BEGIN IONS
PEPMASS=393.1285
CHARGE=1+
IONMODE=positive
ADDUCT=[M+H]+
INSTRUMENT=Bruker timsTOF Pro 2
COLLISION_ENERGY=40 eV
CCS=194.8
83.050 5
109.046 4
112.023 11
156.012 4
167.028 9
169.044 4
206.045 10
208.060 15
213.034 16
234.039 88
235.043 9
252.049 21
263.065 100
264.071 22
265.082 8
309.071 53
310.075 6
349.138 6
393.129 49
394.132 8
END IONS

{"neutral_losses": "CO2 (carbon dioxide) to 349.138", "formula": "C19H21FN2O4S", "smiles": "Cc1nc(Cc2ccc(F)cc2)sc1C(=O)N(CC(=O)O)C1CCOCC1"}
